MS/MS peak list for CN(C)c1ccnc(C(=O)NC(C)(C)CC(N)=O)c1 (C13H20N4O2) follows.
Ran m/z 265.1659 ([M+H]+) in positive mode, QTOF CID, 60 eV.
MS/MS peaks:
77.039   5
78.034   6 "C5H4N+"
79.042   30 "C5H5N+"
80.037   4 "C4H4N2+"
81.058   11 "C5H7N+"
91.029   2 "C5H3N2+"
92.050   14 "C6H6N+"
93.046   3 "C5H5N2+"
93.058   16
94.066   23
95.061   12 "C5H7N2+"
104.050   6 "C7H6N+"
105.045   12 "C6H5N2+"
106.053   60 "C6H6N2+"
119.061   6 "C7H7N2+"
121.077   100 "C7H9N2+"
132.057   4 "C7H6N3+"
139.088   3
148.088   6 "C8H10N3+"
